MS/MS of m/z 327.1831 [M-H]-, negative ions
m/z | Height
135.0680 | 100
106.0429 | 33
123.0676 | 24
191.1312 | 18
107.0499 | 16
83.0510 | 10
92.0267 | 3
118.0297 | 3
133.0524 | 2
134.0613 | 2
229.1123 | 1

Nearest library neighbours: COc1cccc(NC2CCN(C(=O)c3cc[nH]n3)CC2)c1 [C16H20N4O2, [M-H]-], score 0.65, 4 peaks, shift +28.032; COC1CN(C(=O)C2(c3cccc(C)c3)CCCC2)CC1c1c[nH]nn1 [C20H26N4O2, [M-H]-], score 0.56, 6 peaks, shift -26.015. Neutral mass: 328.1899. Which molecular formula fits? C18H24N4O2. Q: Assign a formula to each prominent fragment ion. 191.1312 C10H15N4-; 135.0680 C6H7N4-; 123.0676 C5H7N4-; 107.0499 C7H7O-; 106.0429 C5H4N3-. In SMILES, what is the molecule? CN(Cc1cccc(O)c1)c1cc(N2CCCC(CO)C2)ncn1. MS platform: Bruker timsTOF Pro 2. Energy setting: 60 eV. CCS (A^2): 176.4.
